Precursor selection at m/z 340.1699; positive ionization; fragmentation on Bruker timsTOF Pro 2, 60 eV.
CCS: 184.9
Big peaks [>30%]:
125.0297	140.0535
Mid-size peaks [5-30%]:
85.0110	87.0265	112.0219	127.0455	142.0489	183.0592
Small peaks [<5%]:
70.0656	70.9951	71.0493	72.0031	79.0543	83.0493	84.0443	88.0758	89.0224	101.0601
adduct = [M+H]+
candidate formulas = C13H26FN3O4S (-0.5 ppm), C14H19F2N7O (+2.1 ppm), C15H30ClNO3S (-2.6 ppm), C16H25N3O3S (+2.8 ppm); 41 CHNOPSFCl formulas within 10 ppm
formula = C16H25N3O3S
rdbe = 6
smiles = CCc1cnc(CCNC(=O)N2CC(C)OC3(CCOC3)C2)s1
